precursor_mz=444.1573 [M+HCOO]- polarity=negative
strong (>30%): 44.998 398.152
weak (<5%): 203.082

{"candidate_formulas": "C17H27ClN5O2P (0.0 ppm), C13H23F6N3O4 (-0.4 ppm), C21H22FN3O4 (-0.8 ppm), C17H26F4NO3P (+1.1 ppm), C21H28ClF2NS (-2.0 ppm); 61 CHNOPSFCl formulas within 5 ppm", "formula": "C21H22FN3O4", "fragments": "398.152 C21H21FN3O4-; 203.082 C11H11N2O2-", "neutral_losses": "CH2O2 (formic acid from the adduct) to 398.152", "rdbe": "12", "smiles": "CCn1c(=O)c2ccccc2n(CC(=O)NC(C)c2cc(F)ccc2OC)c1=O", "instrument": "Orbitrap ID-X", "collision_energy": "NCE 15%"}
